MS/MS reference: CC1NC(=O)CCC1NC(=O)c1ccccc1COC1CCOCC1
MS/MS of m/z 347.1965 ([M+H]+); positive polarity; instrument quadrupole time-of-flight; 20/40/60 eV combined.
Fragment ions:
# ABUNDANT
112.0762 [C6H10NO+], 134.0604 [C8H8NO+], 245.1290 [C14H17N2O2+]
# LESS ABUNDANT
84.0813 [C5H10N+], 116.0499 [C8H6N+], 129.1027 [C6H13N2O+], 227.1183 [C14H15N2O+], 275.1395 [C15H19N2O3+], 347.1969 [C19H27N2O4+]
# LOW ABUNDANCE
141.1027, 156.0812 [C11H10N+], 158.0605 [C10H8NO+], 213.1600, 263.1391 [C14H19N2O3+]
Collision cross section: 178.2
